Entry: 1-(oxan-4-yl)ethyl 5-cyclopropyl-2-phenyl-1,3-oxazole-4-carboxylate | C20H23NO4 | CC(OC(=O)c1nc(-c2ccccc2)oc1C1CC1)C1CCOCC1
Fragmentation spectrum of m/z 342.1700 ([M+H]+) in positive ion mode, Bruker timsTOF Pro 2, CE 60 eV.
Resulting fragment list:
mz: 77.040, int: 5 "C6H5+"
mz: 78.035, int: 3 "C5H4N+"
mz: 93.071, int: 3 "C7H9+"
mz: 95.086, int: 9 "C7H11+"
mz: 103.055, int: 30 "C8H7+"
mz: 104.051, int: 53
mz: 105.035, int: 3 "C7H5O+"
mz: 115.055, int: 8
mz: 116.051, int: 14 "C8H6N+"
mz: 127.055, int: 4
mz: 128.063, int: 9
mz: 129.070, int: 18
mz: 142.066, int: 3 "C10H8N+"
mz: 144.045, int: 4 "C9H6NO+"
mz: 156.082, int: 12 "C11H10N+"
mz: 184.076, int: 100 "C12H10NO+"
Collision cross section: 181.4
